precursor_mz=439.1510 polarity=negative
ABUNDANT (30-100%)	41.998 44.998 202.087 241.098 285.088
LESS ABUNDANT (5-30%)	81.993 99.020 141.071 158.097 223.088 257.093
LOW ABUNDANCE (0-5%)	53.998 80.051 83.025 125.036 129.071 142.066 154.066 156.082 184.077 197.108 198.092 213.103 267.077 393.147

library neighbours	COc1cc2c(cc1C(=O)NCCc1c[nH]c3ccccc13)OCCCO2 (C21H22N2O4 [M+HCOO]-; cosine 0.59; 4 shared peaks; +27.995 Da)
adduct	[M+HCOO]-
neutral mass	394.1529
formula	C22H22N2O5
fragments	285.088 C15H13N2O4-, 241.098 C14H13N2O2-, 44.998 CHO2-
smiles	O=C(NCC(=O)N1CCC2(CC1)OC(=O)c1ccccc12)OCc1ccccc1
instrument	Orbitrap ID-X, MSn scans merged into one pseudo-MS2
collision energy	NCE 15/20/40/60 merged
